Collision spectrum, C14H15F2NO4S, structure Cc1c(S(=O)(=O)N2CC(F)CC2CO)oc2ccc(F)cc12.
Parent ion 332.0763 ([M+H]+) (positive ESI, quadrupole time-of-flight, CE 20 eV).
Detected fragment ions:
151.0565 -> 41
162.0227 -> 70
165.0357 -> 20
182.0294 -> 14 "C5H9FNO3S+"
213.0030 -> 41
250.1042 -> 17
268.1152 -> 100
314.0673 -> 31 "C14H14F2NO3S+"
CCS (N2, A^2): 167.3
